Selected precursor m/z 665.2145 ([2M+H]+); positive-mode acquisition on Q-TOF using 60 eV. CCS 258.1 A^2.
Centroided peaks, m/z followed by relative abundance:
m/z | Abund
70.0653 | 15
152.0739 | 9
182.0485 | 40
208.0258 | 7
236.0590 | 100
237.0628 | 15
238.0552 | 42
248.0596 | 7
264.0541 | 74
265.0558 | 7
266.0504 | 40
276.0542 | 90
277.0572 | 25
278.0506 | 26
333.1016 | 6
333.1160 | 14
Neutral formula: C16H17ClN4O2. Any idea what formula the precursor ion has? C32H35Cl2N8O4+. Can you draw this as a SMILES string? Cn1c(NC(=O)C2CC(=O)N(C3CC3)C2)nc2cc(Cl)ccc21. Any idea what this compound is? N-(5-chloro-1-methyl-1H-1,3-benzodiazol-2-yl)-1-cyclopropyl-5-oxopyrrolidine-3-carboxamide.
